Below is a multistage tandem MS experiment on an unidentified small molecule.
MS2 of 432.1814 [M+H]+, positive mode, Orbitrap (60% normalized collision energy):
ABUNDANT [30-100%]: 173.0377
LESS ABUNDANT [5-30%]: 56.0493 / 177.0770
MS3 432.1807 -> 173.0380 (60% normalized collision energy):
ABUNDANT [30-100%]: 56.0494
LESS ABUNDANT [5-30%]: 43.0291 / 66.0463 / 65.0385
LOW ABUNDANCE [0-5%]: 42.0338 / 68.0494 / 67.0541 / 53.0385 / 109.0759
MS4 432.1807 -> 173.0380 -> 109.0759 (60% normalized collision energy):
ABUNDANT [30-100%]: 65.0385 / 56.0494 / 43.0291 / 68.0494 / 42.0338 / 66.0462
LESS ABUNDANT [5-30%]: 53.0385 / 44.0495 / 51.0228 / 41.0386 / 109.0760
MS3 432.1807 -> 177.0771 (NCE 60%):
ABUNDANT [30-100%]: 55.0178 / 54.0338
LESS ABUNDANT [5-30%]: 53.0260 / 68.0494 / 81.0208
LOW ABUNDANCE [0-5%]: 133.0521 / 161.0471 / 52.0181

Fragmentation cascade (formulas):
C19H26N7O3S+ -(C13H17N5O)-> C6H9N2O2S+ -(O2S)-> C6H9N2+
C19H26N7O3S+ -(C11H17N3O2S)-> C8H9N4O+
Q: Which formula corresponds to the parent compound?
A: C19H25N7O3S
Q: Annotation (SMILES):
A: Cc1nn(C)c(C)c1S(=O)(=O)N1CCC(COc2ccc3nnc(C4CC4)n3n2)C1
